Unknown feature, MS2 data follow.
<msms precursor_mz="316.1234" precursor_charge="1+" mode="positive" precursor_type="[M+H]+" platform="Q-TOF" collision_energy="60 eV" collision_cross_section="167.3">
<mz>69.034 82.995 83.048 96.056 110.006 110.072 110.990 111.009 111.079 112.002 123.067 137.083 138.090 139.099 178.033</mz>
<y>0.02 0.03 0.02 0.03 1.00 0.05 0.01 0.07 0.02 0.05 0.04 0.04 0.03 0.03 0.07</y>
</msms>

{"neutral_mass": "315.1154", "formula": "C15H17N5OS", "rdbe": "10", "groups": "tertiary amine, thiophene", "smiles": "Cc1oc(-c2ccsc2)nc1CN1CCn2c(C)nnc2C1", "name": "5-methyl-4-({3-methyl-5H,6H,7H,8H-[1,2,4]triazolo[4,3-a]pyrazin-7-yl}methyl)-2-(thiophen-3-yl)-1,3-oxazole"}
